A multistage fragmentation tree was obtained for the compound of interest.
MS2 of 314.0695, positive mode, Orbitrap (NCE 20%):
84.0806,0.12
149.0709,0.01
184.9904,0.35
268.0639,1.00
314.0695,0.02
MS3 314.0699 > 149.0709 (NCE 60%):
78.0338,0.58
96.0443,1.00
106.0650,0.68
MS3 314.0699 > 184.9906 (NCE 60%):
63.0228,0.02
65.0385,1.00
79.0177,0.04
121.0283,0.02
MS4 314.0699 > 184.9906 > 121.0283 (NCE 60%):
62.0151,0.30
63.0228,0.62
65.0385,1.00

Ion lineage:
C13H16NO6S+ -(C6H11NO2)-> C7H5O4S+ -(O2S)-> C7H5O2+
1. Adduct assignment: [M+H]+
2. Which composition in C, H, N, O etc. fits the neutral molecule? C13H15NO6S
3. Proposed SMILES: CC1CCC(C(=O)O)N1S(=O)(=O)c1ccc2c(c1)OCO2
